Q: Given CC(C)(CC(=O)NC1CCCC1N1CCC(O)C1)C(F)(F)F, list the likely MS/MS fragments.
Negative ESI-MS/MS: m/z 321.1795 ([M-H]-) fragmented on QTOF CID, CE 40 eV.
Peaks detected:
68.997  29% "CF3-"
82.030  3%
84.045  10% "C4H6NO-"
151.038  2% "C6H6F3O-"
168.065  26% "C6H9F3NO-"
195.113  8% "C10H15N2O2-"
234.112  15% "C11H15F3NO-"
251.177  40% "C14H23N2O2-"
265.152  18% "C15H19F2N2-"
293.149  18% "C13H20F3N2O2-"
303.169  19% "C15H22F3N2O-"
319.166  2%
321.180  100% "C15H24F3N2O2-"
